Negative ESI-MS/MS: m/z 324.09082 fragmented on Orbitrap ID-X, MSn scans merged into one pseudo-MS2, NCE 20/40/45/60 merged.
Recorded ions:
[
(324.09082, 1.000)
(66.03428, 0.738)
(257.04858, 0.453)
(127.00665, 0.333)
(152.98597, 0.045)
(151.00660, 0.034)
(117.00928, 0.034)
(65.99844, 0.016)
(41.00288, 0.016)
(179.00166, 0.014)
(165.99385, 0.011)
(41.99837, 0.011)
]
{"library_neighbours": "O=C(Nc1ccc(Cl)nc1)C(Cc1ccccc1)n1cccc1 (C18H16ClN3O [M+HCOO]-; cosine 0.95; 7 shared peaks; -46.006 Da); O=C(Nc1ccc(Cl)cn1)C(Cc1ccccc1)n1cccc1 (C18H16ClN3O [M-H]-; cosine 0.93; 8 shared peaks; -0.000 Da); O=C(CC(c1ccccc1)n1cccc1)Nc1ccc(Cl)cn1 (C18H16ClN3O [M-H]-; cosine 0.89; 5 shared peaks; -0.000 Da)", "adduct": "[M-H]-", "formula": "C18H16ClN3O", "fragments": "257.04858 C14H10ClN2O-; 127.00665 C5H4ClN2-; 66.03428 C4H4N-", "name": "EiM08-39230", "smiles": "O=C(CC(c1ccccc1)n1cccc1)Nc1ccc(Cl)nc1"}
